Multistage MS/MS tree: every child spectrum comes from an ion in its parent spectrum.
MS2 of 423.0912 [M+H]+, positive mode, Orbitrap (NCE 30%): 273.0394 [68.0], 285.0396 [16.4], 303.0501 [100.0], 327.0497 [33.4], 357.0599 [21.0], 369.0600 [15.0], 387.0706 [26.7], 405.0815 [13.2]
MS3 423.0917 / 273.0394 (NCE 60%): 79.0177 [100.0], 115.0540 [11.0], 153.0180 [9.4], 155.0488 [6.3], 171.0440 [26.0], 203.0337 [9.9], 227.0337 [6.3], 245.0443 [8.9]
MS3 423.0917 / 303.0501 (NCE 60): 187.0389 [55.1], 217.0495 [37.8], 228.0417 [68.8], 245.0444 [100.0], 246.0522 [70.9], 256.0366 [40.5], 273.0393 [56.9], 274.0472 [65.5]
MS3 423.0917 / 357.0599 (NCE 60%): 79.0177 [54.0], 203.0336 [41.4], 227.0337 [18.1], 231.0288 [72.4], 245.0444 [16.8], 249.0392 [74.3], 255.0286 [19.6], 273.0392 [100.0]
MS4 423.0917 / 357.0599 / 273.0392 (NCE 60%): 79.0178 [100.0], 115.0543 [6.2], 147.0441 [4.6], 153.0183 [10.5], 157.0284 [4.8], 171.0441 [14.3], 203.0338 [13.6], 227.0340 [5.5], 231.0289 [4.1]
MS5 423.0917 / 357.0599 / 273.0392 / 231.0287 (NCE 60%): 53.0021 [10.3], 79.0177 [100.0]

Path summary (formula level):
C19H19O11+, minus C5H10O5 gives C14H9O6+
C19H19O11+, minus C4H8O4 gives C15H11O7+
C19H19O11+, minus CH6O3 gives C18H13O8+, minus C4H4O2 gives C14H9O6+, minus C2H2O gives C12H7O5+
{"formula": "C19H18O11", "name": "Isomangiferin", "smiles": "O=c1c2cc(O)c(O)cc2oc2c(C3OC(CO)C(O)C(O)C3O)c(O)cc(O)c12", "reported_from": "Iris domestica, Mangifera indica, Hypericum sikokumontanum and others"}
